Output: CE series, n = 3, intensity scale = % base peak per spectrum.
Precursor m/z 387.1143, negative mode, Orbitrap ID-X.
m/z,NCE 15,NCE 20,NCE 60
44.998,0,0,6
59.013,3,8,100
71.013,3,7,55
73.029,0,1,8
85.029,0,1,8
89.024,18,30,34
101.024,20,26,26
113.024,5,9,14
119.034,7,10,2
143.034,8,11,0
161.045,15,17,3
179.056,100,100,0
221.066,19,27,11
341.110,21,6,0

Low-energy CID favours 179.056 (C6H11O6-), whereas high-energy CID favours 59.013 (C2H3O2-).
By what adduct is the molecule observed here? [M+HCOO]-. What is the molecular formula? C12H22O11. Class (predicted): Organooxygen compounds. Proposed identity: melibiose. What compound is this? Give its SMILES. OCC1OC(OCC2OC(O)C(O)C(O)C2O)C(O)C(O)C1O.
